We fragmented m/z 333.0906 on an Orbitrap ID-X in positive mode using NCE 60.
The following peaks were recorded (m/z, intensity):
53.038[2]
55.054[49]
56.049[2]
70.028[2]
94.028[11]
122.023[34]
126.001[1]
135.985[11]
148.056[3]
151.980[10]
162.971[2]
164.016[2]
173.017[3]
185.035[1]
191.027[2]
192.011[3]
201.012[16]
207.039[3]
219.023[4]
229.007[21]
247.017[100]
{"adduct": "[M+H]+", "formula": "C16H16N2O4S", "smiles": "COC(=O)c1ccsc1NC(=O)c1ccnc(OCC2CC2)c1"}
